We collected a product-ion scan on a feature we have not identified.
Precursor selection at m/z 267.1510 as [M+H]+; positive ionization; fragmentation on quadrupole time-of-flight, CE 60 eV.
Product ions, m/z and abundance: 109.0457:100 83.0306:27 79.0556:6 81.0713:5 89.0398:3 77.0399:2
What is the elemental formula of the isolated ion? C14H20FN2O2+. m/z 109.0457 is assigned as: C7H6F+. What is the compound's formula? C14H19FN2O2. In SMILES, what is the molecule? O=C(NCc1cccc(F)c1)NC1CCC(O)CC1.
